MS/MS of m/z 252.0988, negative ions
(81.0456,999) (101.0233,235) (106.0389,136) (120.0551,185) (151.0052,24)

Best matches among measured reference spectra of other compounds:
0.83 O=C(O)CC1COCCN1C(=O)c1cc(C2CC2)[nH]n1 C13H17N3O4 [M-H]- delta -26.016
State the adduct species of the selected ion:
[M-H]-
Formula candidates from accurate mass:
C9H17F2N3OS (+0.1 ppm), C11H15N3O4 (-0.7 ppm), C12H16FN3S (+4.7 ppm), C8H16FN3O5 (-5.2 ppm), C14H14F3N (-6.9 ppm); 14 CHNOPSFCl formulas within 10 ppm
Determine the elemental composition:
C11H15N3O4
Ring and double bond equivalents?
6
What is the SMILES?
C(C(=O)O)C1COCCN1C(=O)c1[nH]ncc1C
Which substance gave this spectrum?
2-[4-(4-methyl-1H-pyrazole-3-carbonyl)morpholin-3-yl]acetic acid
MS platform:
Bruker timsTOF Pro 2
Collision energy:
40 eV
Collision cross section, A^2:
155.6
